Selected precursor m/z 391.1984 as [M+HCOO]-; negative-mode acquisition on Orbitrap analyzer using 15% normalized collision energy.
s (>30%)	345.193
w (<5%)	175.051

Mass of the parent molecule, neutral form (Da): 346.2005. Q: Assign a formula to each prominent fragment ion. 345.193 C18H25N4O3-, 175.051 C9H7N2O2-. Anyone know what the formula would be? C18H26N4O3. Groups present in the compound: amide; urea; benzene ring. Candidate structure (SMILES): c1(NC(C)=O)cccc(NC(=O)N2CCCN(C(=O)C(C)C)CC2)c1.
